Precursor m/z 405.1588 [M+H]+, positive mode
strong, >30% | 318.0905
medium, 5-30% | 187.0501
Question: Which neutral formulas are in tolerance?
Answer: C17H26FN2O6P (+0.7 ppm), C19H24N4O4S (-0.7 ppm), C19H30ClO5P (-1.0 ppm), C15H28F3N2O3PS (+1.2 ppm); 76 CHNOPSFCl formulas within 5 ppm
Question: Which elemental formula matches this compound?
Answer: C19H24N4O4S
Question: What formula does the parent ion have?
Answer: C19H25N4O4S+
Question: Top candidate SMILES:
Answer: O=c1ccc(-c2ccccc2)nn1C1CCN(S(=O)(=O)N2CCOCC2)CC1
Question: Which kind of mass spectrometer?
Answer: Orbitrap ID-X
Question: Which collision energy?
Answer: NCE 20
